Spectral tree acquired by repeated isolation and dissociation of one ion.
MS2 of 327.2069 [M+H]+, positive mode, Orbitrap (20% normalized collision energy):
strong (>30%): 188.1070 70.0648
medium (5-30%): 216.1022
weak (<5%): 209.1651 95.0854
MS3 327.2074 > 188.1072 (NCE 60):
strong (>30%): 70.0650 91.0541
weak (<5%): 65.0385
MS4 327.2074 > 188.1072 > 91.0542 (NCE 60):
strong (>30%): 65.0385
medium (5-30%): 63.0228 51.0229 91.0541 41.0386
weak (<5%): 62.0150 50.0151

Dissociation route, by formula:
C20H27N2O2+ -(C8H13NO)-> C12H14NO+ -(C5H7NO)-> C7H7+
formula	C20H26N2O2
smiles	O=C(NCC1(C2CC2)CC1)C1CCCN1C(=O)Cc1ccccc1
